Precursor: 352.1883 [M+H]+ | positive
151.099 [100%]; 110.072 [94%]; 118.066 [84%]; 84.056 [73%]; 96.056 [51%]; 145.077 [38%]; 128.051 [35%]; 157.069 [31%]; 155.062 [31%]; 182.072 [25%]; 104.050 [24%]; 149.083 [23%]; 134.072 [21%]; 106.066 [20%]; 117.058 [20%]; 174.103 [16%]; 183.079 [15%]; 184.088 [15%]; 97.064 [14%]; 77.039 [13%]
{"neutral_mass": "351.1808", "candidate_formulas": "C18H21N7O (+0.8 ppm), C10H25N9O3S (+2.6 ppm), C12H23F2N7O3 (-5.8 ppm), C12H26ClN7O3 (+7.0 ppm); 42 CHNOPSFCl formulas within 10 ppm", "formula": "C18H21N7O", "groups": "amide, tertiary amine, benzene ring, pyrazole", "smiles": "c1cccc(-c2c(NC(=O)C3Cn4c(C)nnc4CN3C)cnn2C)c1", "instrument": "Bruker timsTOF Pro 2", "collision_energy": "60 eV", "ccs": "185.0"}
